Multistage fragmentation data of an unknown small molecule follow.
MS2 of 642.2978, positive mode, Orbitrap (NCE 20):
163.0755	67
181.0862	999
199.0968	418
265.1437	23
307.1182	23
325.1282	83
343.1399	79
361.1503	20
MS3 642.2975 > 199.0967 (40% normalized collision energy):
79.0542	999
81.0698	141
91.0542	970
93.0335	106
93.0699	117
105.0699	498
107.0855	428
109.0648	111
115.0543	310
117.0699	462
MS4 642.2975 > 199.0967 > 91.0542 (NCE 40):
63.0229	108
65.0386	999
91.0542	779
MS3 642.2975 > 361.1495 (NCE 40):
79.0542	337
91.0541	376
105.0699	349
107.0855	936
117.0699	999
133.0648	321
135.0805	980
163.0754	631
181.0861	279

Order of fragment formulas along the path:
C27H48NO16+ -(C17H33NO12)-> C10H15O4+ -(C3H8O4)-> C7H7+
C27H48NO16+ -(C11H23NO7)-> C16H25O9+
- Adduct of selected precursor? [M+NH4]+
- What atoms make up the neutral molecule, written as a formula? C27H44O16
- Structure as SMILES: CC(C)CC(=O)OC1OC=C(COC2OC(COC3OC(CO)C(O)C(O)C3O)C(O)C(O)C2O)C2CC(O)C(CO)C12
- What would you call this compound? Kanokoside D
